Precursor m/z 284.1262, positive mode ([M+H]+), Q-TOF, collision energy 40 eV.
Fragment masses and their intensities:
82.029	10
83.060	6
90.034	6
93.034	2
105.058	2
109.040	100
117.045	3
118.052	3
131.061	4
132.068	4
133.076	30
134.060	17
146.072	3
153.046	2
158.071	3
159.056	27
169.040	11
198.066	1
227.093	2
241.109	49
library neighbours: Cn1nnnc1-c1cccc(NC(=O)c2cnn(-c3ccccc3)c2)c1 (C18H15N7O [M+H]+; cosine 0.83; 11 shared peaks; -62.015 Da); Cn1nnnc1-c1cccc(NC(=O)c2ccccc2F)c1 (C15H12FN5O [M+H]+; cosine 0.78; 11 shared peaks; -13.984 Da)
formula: C13H13N7O
fragments: 169.040 C10H5N2O+; 109.040 C5H5N2O+; 83.060 C4H7N2+
rdbe: 11
smiles: Cn1cc(C(=O)Nc2cccc(-c3nnnn3C)c2)cn1
name: 1-methyl-N-[3-(1-methyl-1H-1,2,3,4-tetrazol-5-yl)phenyl]-1H-pyrazole-4-carboxamide
